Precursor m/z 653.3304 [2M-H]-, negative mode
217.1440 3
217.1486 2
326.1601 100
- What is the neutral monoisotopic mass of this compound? 327.1695
- What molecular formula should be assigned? C17H21N5O2
- Which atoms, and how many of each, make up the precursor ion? C34H41N10O4-
- Determine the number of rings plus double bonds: 10
- What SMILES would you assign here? O=C(Cc1ccon1)N1CC(c2nc(C3CC3)n[nH]2)C(C2CC2)C1
- Instrument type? Bruker timsTOF Pro 2
- CE: 20 eV
- CCS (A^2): 256.3
